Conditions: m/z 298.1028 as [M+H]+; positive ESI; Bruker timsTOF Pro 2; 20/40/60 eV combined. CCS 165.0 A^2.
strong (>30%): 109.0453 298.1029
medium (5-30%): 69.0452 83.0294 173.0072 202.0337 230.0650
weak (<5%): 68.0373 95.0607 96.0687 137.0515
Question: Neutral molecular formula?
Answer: C13H16FN3O2S
Question: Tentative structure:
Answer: Cc1ccc(F)cc1S(=O)(=O)NCCCn1ccnc1
